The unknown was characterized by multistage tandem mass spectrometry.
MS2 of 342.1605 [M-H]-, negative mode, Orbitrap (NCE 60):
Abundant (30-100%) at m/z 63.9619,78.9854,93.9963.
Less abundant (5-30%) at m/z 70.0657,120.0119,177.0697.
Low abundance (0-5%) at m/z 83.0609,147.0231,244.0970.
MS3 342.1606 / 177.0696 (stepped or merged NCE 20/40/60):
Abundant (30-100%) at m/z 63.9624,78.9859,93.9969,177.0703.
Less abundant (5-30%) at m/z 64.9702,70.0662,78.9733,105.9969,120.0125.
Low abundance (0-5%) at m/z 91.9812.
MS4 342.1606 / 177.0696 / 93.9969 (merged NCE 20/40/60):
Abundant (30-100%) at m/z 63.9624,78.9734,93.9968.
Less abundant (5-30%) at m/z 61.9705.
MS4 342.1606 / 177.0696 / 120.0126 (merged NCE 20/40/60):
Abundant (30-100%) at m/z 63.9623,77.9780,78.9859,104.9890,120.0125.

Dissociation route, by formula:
C14H24N5O3S-, minus C8H11N3O gives C6H13N2O2S-, minus C5H9N gives CH4NO2S-
C14H24N5O3S-, minus C8H11N3O gives C6H13N2O2S-, minus C3H7N gives C3H6NO2S-
formula	C14H25N5O3S
smiles	CCn1nc(C)c(NC(=O)N2CCCN(S(C)(=O)=O)CC2)c1C
